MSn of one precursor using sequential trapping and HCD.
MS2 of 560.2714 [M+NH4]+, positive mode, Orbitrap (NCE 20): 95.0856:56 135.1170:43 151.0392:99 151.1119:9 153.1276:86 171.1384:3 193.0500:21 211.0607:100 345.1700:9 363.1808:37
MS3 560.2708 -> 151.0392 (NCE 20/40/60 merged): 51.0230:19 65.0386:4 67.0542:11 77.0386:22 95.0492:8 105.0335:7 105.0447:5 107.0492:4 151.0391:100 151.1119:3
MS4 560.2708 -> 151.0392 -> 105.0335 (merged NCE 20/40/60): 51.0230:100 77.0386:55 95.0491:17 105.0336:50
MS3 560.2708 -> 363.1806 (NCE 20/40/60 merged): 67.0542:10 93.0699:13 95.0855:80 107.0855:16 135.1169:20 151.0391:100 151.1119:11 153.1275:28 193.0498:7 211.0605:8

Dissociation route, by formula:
C26H42NO12+ -(C18H35NO9)-> C8H7O3+ -(CH2O2)-> C7H5O+
C26H42NO12+ -(C6H15NO6)-> C20H27O6+
FORMULA: C26H38O12
NAME: Jasminin
SMILES: CC=C1C(OC2OC(CO)C(O)C(O)C2O)OC=C2C(=O)OC3CC(C(C)CO)C(COC(=O)CC21)C3C
